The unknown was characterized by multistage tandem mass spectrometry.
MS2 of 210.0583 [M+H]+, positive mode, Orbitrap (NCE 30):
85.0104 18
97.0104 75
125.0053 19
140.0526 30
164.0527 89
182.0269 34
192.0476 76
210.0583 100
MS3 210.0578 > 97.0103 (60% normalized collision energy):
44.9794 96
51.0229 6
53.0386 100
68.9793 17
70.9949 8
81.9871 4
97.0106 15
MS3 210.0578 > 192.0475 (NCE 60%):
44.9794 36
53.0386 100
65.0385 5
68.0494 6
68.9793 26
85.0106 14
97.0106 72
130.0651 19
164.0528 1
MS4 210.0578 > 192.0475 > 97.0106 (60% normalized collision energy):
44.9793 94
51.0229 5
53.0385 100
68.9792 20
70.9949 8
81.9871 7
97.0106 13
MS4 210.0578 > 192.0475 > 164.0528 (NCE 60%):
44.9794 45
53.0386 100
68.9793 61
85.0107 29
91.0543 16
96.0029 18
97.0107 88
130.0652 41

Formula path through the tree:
C10H12NO2S+ -(H2O)-> C10H10NOS+ -(CO)-> C9H10NS+
Formula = C10H11NO2S
Smiles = O=C(O)c1sc(C2CC2)nc1C1CC1
